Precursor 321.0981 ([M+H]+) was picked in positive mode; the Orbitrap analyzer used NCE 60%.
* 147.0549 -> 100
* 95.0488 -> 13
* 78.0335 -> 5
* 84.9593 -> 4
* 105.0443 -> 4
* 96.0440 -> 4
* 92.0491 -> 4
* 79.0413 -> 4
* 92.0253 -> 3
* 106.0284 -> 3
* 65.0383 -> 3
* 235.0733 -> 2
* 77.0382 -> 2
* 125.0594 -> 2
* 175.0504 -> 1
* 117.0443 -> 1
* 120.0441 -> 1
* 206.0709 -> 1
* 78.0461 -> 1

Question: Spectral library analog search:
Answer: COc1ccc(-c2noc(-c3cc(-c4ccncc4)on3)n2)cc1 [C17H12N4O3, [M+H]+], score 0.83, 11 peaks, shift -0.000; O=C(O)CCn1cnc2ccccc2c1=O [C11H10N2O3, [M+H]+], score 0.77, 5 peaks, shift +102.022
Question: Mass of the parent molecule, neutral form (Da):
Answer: 320.0909
Question: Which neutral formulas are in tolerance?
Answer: C17H12N4O3 (-0.4 ppm), C10H22Cl2N2O5 (+0.8 ppm), C9H22ClN2O6P (+1.3 ppm), C9H16N6O5S (+1.7 ppm), C10H9FN10O2 (+4.5 ppm); 36 CHNOPSFCl formulas within 5 ppm
Question: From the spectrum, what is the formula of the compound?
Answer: C17H12N4O3
Question: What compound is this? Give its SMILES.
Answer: COc1ccc(-c2noc(-c3cc(-c4cccnc4)on3)n2)cc1
